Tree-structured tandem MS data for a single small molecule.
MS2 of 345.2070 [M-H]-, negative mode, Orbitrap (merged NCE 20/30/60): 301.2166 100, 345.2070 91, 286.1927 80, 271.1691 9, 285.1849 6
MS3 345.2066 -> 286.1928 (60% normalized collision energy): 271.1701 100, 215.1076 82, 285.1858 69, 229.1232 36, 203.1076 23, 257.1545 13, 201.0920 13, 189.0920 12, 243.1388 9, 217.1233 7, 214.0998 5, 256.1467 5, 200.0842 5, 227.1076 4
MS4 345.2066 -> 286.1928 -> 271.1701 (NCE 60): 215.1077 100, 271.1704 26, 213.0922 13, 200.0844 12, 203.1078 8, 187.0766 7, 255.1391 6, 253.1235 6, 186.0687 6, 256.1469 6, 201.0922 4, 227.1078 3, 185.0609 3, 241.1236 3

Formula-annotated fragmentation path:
C21H29O4- -(C2H3O2)-> C19H26O2- -(CH3)-> C18H23O2-
{"formula": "C21H30O4", "class": "Prenol lipids / Diterpenoids", "smiles": "C12(C(=O)O)CCCC(C)(C)C1CCc1cc(C(C)C)c(OC)c(O)c12", "name": "12-O-Methylcarnosic acid", "main_family": "Lamiaceae"}
